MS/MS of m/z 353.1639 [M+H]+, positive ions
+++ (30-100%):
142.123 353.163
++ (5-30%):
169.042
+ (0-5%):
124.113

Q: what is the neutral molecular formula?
C18H25ClN2O3
Annotation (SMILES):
COc1ccc(CCNC(=O)N2CCOC(C)(C3CC3)C2)c(Cl)c1
Instrument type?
Bruker timsTOF Pro 2
Energy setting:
20 eV
CCS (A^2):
181.1
